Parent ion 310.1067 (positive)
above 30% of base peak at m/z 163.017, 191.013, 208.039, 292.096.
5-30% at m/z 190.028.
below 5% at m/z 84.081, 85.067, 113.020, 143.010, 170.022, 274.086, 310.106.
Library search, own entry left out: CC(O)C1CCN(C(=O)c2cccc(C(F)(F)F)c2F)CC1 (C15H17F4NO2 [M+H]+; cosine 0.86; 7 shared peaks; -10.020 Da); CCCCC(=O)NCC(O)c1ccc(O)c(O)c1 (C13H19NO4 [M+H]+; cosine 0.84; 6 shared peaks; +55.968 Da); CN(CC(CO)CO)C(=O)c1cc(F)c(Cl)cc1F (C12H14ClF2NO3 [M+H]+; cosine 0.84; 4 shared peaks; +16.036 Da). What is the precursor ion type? [M+H]+. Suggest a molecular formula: C13H15F4NO3. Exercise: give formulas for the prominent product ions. 292.096 C13H14F4NO2+; 190.028 C8H4F4N+; 163.017 C7H3F4+. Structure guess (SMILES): CCC(CO)(CO)NC(=O)c1cc(C(F)(F)F)ccc1F. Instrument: Bruker timsTOF Pro 2. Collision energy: stepped 20/40/60 eV. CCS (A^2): 162.9.
